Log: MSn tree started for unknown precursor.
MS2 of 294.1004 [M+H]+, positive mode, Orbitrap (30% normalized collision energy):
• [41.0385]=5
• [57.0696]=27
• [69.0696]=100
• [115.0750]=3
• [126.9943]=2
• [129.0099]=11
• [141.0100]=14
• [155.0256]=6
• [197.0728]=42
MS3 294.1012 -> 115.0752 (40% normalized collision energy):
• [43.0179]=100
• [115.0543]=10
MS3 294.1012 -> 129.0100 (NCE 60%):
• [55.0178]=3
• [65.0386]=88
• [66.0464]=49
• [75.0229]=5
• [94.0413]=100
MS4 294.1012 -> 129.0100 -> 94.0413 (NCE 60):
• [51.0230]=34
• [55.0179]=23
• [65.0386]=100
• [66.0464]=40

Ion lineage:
C14H17ClN3O2+ -(C8H6ClN3)-> C6H11O2+
C14H17ClN3O2+ -(C8H11N3O)-> C6H6ClO+ -(Cl)-> C6H6O+
Neutral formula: C14H16ClN3O2. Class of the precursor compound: Benzenoids > Phenol ethers. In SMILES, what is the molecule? CC(C)(C)C(=O)C(Oc1ccc(Cl)cc1)n1cncn1. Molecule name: triadimefon.
